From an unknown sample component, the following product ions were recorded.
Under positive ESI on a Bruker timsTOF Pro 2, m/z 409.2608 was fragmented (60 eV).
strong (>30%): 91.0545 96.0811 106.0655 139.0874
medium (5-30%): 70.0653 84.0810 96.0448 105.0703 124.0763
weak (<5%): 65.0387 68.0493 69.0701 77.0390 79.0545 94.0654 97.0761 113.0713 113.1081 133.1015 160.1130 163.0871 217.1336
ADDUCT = [M+H]+
NEUTRAL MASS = 408.2525
PRECURSOR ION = C24H33N4O2+
FRAGMENTS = 139.0874 C7H11N2O+; 106.0655 C7H8N+; 96.0811 C6H10N+; 91.0545 C7H7+; 70.0653 C4H8N+
DIAGNOSTIC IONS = 91.0545 = benzyl/tropylium, 84.0810 = tetrahydropyridinium (piperidine type), 77.0390 = phenyl
FORMULA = C24H32N4O2
RDBE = 11
GROUPS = amide; tertiary amine; urea; benzene ring; piperidine
SMILES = CC(C)C(NC(=O)NC1CCN(CC(=O)Nc2ccccc2)CC1)c1ccccc1
